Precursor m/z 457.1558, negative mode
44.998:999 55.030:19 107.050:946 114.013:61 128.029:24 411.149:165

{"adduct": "[M+HCOO]-", "formula": "C21H24N4O3S", "smiles": "c1ccc(OCc2nnc(SCC(=O)NCc3ccc(OC)cc3)n2C)c(C)c1", "instrument": "Orbitrap ID-X", "collision_energy": "merged NCE 15/20/60"}
